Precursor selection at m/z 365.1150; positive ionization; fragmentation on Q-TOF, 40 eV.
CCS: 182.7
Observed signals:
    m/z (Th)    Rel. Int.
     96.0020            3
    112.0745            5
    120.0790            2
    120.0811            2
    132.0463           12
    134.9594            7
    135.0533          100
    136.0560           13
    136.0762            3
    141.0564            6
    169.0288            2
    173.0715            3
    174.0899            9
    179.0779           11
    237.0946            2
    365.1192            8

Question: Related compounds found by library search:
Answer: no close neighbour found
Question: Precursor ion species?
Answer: [M+Na]+
Question: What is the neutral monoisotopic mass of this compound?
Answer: 342.1249
Question: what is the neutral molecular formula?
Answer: C15H22N2O5S
Question: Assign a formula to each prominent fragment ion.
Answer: 179.0779 C7H12N2NaO2+; 135.0533 C5H8N2NaO+; 112.0745 C6H10NO+
Question: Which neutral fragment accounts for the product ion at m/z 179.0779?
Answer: C8H10O3S
Question: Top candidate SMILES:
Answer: COCc1cccc(S(=O)(=O)N2CCCC2(COC)C(N)=O)c1
